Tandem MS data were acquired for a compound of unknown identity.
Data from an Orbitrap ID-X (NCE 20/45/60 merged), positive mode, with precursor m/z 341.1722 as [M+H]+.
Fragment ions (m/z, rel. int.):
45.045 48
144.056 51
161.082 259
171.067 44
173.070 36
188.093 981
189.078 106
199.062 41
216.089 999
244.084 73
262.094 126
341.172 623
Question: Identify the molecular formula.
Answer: C17H20N6O2
Question: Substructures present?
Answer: lactam; aniline nitrogen; pyridine; pyrimidine
Question: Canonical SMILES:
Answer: c1c(C)c2n(c(=O)c1Nc1cc(N)ncn1)C1(CCCCC1)NC2=O
Question: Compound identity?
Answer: Tomivosertib
